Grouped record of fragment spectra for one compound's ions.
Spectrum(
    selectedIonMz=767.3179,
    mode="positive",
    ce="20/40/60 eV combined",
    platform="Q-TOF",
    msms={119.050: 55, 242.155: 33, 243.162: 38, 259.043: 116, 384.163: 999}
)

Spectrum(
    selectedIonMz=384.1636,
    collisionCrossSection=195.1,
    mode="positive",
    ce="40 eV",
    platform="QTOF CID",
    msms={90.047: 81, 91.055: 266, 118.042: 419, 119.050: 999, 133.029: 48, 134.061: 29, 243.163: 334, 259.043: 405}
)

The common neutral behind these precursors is 383.1553 from 767.3179 as [2M+H]+; 383.1563 from 384.1636 as [M+H]+.
Q: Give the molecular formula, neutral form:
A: C22H25NO3S
Q: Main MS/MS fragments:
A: from the [2M+H]+ precursor, 384.163 C22H26NO3S+; 259.043 C14H11O3S+; 242.155 C16H20NO+; 119.050 C8H7O+
Q: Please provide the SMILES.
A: O=C(c1cccc(CS(=O)(=O)c2ccccc2)c1)N1CCCC1C1CCC1
Q: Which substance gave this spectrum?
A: 1-{3-[(benzenesulfonyl)methyl]benzoyl}-2-cyclobutylpyrrolidine
